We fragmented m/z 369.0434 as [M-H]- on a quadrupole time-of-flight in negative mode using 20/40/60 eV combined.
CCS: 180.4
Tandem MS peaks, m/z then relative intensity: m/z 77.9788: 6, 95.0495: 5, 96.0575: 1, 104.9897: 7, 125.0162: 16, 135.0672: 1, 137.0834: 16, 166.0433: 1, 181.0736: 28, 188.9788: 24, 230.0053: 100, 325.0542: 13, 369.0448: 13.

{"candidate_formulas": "C14H15ClN4O4S (+1.1 ppm), C13H4F2N10O2 (+5.4 ppm), C17H17ClFO4P (-8.2 ppm), C12H8F2N6O6 (+9.0 ppm); 178 CHNOPSFCl formulas within 10 ppm", "formula": "C14H15ClN4O4S", "precursor_ion": "C14H14ClN4O4S-", "fragments": "230.0053 C9H9ClNO2S-; 188.9788 C7H6ClO2S-; 181.0736 C7H9N4O2-", "smiles": "c1(CS(=O)(=O)N2Cc3nnc(C)n3CC2C(=O)O)ccc(Cl)cc1", "name": "7-[(4-chlorophenyl)methanesulfonyl]-3-methyl-5H,6H,7H,8H-[1,2,4]triazolo[4,3-a]pyrazine-6-carboxylic acid"}
